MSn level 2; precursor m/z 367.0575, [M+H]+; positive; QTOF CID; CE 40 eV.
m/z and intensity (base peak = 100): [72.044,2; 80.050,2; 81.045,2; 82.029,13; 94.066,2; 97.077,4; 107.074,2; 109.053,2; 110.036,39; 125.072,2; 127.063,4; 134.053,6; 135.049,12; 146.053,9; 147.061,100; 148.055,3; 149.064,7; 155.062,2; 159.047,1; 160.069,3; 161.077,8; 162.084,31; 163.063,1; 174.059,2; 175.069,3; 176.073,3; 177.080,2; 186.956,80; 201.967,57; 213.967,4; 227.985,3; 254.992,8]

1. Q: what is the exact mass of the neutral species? 366.0492
2. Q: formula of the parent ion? C15H17BrFN4O+
3. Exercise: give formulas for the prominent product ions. 201.967 C7H6BrFN+, 186.956 C7H5BrF+, 162.084 C11H11F+, 161.077 C11H10F+, 110.036 C4H4N3O+
4. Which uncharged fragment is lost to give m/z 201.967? C8H11N3O
5. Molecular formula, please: C15H16BrFN4O
6. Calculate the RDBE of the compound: 9
7. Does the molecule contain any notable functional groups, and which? amide; benzene ring; aryl fluoride; aryl bromide
8. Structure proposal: Cc1n[nH]nc1C(=O)NC(CC1CC1)c1cc(F)cc(Br)c1
